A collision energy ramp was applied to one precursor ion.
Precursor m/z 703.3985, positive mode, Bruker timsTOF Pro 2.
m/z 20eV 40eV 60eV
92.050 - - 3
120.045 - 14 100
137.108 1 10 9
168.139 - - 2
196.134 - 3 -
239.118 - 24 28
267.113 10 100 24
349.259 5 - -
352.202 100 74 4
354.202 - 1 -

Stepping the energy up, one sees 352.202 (C21H26N3O2+) lose its lead to 120.045 (C7H6NO+).
Q: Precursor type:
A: [2M+H]+
Q: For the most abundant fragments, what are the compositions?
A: 352.202 C21H26N3O2+; 267.113 C16H15N2O2+; 239.118 C15H15N2O+; 120.045 C7H6NO+
Q: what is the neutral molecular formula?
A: C21H25N3O2
Q: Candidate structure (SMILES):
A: Cc1ccc(N(CC(=O)N2CCCCC2)C(=O)c2ccc(C)nc2)cc1
Q: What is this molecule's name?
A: 6-methyl-N-(4-methylphenyl)-N-[2-oxo-2-(piperidin-1-yl)ethyl]pyridine-3-carboxamide
